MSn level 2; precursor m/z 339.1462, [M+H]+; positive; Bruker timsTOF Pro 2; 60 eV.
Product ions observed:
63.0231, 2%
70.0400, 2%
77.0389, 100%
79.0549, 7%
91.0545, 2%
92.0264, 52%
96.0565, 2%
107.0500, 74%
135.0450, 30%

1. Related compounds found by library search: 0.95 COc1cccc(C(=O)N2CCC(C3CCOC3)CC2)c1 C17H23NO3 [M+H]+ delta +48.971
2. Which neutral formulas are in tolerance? C15H27FO3S2 (+1.1 ppm), C17H23ClN2O3 (-2.4 ppm), C18H18N4O3 (+3.1 ppm); 51 CHNOPSFCl formulas within 10 ppm
3. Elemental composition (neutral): C18H18N4O3
4. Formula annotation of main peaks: 135.0450 C8H7O2+, 107.0500 C7H7O+, 79.0549 C6H7+, 77.0389 C6H5+
5. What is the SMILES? COc1cccc(C(=O)Nc2cccc(OCCn3cncn3)c2)c1
6. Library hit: 3-methoxy-N-{3-[2-(1H-1,2,4-triazol-1-yl)ethoxy]phenyl}benzamide
